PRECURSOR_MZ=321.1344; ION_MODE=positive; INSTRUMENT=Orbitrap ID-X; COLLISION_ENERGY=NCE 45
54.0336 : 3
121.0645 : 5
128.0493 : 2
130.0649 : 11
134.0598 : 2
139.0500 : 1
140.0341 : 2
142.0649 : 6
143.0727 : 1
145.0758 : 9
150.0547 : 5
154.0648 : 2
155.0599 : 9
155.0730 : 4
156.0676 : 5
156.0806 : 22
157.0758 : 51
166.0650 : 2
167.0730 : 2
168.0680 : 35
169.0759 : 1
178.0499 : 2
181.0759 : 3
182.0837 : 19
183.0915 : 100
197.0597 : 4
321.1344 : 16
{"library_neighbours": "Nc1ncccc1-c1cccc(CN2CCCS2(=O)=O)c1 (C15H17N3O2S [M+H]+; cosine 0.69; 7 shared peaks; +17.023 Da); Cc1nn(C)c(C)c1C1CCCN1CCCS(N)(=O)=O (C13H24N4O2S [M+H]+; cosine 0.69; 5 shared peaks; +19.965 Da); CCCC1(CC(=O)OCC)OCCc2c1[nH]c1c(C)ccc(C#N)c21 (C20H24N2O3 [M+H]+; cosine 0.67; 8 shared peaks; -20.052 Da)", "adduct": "[M+H]+", "candidate_formulas": "C14H21FO7 (0.0 ppm), C18H16N4O2 (-0.6 ppm), C12H23F3O4S (+0.7 ppm), C9H18FN8O2P (-1.0 ppm), C12H22Cl2N6 (-3.7 ppm); 27 CHNOPSFCl formulas within 5 ppm", "formula": "C18H16N4O2", "smiles": "NC(=O)c1cc(OC2CN(c3ccnc4ccccc34)C2)ccn1"}
